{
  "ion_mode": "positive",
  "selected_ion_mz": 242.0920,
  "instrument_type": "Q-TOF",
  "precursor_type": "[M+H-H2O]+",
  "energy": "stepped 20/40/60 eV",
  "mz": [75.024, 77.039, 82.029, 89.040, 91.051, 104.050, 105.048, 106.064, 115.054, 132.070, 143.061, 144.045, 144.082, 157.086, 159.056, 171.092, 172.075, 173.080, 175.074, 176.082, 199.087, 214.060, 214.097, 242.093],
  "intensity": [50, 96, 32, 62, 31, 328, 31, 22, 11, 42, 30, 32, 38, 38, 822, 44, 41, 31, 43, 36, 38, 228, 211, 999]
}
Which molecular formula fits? C13H13N3O3
Output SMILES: c1cc(C)ccc1-c1noc(C2CCOC(=O)N2)n1
Compound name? 4-[3-(4-methylphenyl)-1,2,4-oxadiazol-5-yl]-1,3-oxazinan-2-one
